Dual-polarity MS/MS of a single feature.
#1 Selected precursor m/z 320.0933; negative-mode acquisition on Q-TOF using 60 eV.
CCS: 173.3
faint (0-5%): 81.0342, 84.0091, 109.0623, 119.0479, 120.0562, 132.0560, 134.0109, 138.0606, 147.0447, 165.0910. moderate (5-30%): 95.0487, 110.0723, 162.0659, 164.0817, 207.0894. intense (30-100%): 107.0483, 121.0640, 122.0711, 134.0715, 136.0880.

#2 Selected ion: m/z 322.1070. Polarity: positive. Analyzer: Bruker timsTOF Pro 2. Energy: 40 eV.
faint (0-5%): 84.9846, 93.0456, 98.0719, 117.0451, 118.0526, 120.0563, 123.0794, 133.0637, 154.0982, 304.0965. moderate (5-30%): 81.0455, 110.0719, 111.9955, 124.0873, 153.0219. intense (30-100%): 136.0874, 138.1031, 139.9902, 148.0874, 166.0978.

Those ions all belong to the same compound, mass 321.1006 from 320.0933 as [M-H]-; 321.0997 from 322.1070 as [M+H]+.
1. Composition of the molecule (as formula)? C14H16ClN5O2
2. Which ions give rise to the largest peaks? from the [M-H]- precursor, 207.0894 C9H11N4O2-, 162.0659 C8H8N3O-, 136.0880 C7H10N3-, 134.0715 C7H8N3-, 122.0711 C6H8N3-
3. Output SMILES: CCc1nc(C2COCC2NC(=O)c2ccncc2Cl)n[nH]1
